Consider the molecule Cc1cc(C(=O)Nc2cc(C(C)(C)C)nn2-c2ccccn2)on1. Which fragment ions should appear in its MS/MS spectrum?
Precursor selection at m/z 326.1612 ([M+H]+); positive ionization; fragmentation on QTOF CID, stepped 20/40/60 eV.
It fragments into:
326.1620 (1000) = C17H20N5O2+; 231.1250 (218) = C12H15N4O+; 243.1249 (209) = C13H15N4O+; 82.0299 (153) = C4H4NO+; 187.0623 (84) = C9H7N4O+; 270.0998 (46) = C13H12N5O2+; 144.0569 (40) = C8H6N3+; 78.0353 (37) = C5H4N+; 110.0246 (28) = C5H4NO2+; 217.1456 (25) = C12H17N4+; 267.1254 (23); 201.1143 (22) = C11H13N4+
CCS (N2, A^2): 182.3
